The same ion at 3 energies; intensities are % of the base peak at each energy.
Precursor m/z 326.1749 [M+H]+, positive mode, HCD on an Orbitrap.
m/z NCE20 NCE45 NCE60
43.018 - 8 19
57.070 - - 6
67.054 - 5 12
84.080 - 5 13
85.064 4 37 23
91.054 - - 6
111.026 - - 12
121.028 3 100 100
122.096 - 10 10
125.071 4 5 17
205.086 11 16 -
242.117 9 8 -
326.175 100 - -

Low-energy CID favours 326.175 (C20H24NO3+), whereas high-energy CID favours 121.028 (C7H5O2+).
fragments: 205.086 C12H13O3+; 122.096 C8H12N+; 121.028 C7H5O2+; 85.064 C5H9O+; 67.054 C5H7+; 43.018 C2H3O+
formula: C20H23NO3
smiles: Cc1cccc(C)c1NC(=O)c1ccc(OCC2CCCO2)cc1
